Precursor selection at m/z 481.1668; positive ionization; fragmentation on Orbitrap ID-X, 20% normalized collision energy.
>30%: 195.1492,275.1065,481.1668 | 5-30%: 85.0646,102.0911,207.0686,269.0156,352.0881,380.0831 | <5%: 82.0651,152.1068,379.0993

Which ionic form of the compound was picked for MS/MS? [M+H]+. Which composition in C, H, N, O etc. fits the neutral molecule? C22H29ClN4O4S. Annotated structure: O=C(NCC1CCCO1)C1CCN(S(=O)(=O)c2c(C)nn(-c3ccc(Cl)cc3)c2C)CC1. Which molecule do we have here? 1-{[1-(4-CHLOROPHENYL)-3,5-DIMETHYL-1H-PYRAZOL-4-YL]SULFONYL}-N-[(OXOLAN-2-YL)METHYL]PIPERIDINE-4-CARBOXAMIDE.
